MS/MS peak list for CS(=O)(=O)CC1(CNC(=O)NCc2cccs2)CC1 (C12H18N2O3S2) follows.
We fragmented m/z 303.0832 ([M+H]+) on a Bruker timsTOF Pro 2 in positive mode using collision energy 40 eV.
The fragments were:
strong (>30%): 97.0110 [C5H5S+]
medium (5-30%): 67.0544 [C5H7+] 81.0009 [CH5O2S+] 99.0063 147.0480 [C6H11O2S+]
weak (<5%): 83.0495 [C5H7O+] 84.0810 [C5H10N+]
